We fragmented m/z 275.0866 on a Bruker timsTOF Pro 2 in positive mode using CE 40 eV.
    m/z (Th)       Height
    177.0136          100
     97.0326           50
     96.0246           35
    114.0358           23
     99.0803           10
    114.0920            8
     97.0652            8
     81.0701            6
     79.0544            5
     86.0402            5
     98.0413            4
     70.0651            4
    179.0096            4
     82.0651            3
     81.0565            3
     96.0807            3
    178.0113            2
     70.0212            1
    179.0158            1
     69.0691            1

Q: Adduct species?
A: [M+H]+
Q: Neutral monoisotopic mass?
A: 274.0787
Q: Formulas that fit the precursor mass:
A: C11H12F6O (+0.3 ppm), C11H15FN2O3S (+2.1 ppm), C10H14N2O7 (-2.8 ppm), C6H16ClFN6OS (+5.2 ppm); 41 CHNOPSFCl formulas within 10 ppm
Q: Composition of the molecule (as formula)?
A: C11H15FN2O3S
Q: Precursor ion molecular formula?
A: C11H16FN2O3S+
Q: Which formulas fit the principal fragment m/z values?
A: 177.0136 C5H6FN2O2S+; 114.0920 C6H12NO+; 99.0803 C6H11O+; 97.0652 C6H9O+; 96.0246 C5H3FN+
Q: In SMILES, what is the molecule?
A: c1(F)cncc(S(=O)(=O)NC(C)C2CCCO2)c1
